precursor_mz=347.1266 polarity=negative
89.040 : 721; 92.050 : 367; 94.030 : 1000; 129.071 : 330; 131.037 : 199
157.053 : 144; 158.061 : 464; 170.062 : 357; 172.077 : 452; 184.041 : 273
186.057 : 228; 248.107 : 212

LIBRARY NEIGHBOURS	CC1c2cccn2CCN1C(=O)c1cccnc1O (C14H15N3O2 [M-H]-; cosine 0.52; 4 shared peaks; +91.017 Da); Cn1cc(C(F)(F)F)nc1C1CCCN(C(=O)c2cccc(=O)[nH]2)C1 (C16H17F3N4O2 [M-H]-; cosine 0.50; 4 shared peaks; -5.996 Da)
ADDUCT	[M-H]-
CANDIDATE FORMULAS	C18H16N6O2 (+1.2 ppm), C14H25Cl2F3N2 (-2.3 ppm), C10H20N8O4S (+3.0 ppm); 82 CHNOPSFCl formulas within 10 ppm
FORMULA	C18H16N6O2
RDBE	14
SMILES	c1cccc(N2CCC(NC(=O)c3ccc(-c4nnn[nH]4)cc3)C2=O)c1
INSTRUMENT	Bruker timsTOF Pro 2
COLLISION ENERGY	40 eV
CCS	198.1
